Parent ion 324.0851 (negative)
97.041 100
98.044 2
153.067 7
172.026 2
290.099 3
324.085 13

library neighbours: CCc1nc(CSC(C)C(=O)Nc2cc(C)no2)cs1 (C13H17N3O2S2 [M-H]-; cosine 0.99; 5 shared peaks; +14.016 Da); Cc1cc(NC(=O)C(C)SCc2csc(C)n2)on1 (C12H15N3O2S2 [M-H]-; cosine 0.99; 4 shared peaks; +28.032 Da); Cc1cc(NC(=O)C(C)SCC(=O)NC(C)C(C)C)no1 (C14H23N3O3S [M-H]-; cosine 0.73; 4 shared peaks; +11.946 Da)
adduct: [M-H]-
formula: C14H19N3O2S2
fragments: 153.067 C7H9N2O2-; 97.041 C4H5N2O-
smiles: Cc1cc(NC(=O)C(C)SCc2csc(C(C)C)n2)on1
name: N-(3-methyl-1,2-oxazol-5-yl)-2-({[2-(propan-2-yl)-1,3-thiazol-4-yl]methyl}sulfanyl)propanamide
instrument: Bruker timsTOF Pro 2
collision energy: 20/40/60 eV combined
ccs: 181.2
